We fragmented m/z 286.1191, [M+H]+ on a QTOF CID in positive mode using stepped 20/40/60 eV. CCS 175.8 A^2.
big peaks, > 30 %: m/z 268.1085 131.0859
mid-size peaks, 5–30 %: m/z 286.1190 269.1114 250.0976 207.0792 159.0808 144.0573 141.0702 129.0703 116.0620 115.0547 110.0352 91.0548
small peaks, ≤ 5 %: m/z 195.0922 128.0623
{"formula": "C15H15N3O3", "diagnostic_ions": "91.0548 = benzyl/tropylium", "smiles": "Cc1cccc(C2CC2C(=O)Nc2cc(C(=O)O)[nH]n2)c1"}
